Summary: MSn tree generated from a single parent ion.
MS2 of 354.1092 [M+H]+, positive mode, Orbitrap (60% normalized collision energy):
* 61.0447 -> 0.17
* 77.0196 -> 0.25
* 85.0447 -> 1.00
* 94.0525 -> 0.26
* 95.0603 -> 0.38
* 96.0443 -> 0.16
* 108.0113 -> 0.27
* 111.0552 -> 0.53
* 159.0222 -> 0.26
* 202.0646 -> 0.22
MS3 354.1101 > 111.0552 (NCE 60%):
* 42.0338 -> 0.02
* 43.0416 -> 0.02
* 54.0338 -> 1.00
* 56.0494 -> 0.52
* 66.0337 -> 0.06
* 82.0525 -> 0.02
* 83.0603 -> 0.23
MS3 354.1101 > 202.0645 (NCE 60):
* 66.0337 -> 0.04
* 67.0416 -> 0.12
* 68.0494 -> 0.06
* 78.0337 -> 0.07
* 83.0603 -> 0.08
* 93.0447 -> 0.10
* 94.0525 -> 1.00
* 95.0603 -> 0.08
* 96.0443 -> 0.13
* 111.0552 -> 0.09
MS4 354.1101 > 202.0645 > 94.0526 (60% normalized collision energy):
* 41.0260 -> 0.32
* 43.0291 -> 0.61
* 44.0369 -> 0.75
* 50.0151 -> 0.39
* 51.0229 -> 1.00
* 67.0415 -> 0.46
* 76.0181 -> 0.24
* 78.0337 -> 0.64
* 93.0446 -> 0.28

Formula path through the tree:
C13H19F3N3O3S+ -(C6H7F3O)-> C7H12N3O2S+ -(C2H6NO2S)-> C5H6N2+
What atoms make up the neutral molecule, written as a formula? C13H18F3N3O3S. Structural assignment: CCC(CC(F)(F)F)C(=O)Nc1ccc(S(=O)(=O)N(C)C)cn1.
